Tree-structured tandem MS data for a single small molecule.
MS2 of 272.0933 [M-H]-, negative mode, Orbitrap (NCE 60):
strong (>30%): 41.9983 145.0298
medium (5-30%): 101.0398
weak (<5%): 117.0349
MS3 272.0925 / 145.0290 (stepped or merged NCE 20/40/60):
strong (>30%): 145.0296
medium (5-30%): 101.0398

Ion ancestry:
C15H14NO4-, minus C6H9NO2 gives C9H5O2-
1. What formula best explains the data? C15H15NO4
2. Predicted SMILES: O=C(NCC1(O)CCC1)c1cc(=O)c2ccccc2o1
3. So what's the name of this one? N-[(1-hydroxycyclobutyl)methyl]-4-oxo-4H-chromene-2-carboxamide
